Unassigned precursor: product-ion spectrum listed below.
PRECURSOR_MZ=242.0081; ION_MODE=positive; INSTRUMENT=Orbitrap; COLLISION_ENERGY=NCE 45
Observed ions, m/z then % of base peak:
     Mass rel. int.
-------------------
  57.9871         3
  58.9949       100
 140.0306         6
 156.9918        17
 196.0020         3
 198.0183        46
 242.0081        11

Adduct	[M+H]+
Formula	C10H5F2NO2S
Smiles	O=C(O)c1cnc(-c2ccc(F)c(F)c2)s1
